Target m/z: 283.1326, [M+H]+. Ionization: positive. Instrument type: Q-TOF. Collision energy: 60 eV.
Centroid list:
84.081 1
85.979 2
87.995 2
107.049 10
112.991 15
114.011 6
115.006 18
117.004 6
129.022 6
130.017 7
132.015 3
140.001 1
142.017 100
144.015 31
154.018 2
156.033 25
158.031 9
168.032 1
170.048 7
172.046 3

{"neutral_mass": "282.1247", "precursor_ion": "C13H20ClN4O+", "fragments": "156.033 C6H7ClN3+; 142.017 C5H5ClN3+; 115.006 C4H4ClN2+", "formula": "C13H19ClN4O", "rdbe": "6", "groups": "amide; aniline nitrogen; pyrimidine; aryl chloride", "smiles": "CCCC(=O)N1CCCN(c2ncc(Cl)cn2)CC1"}
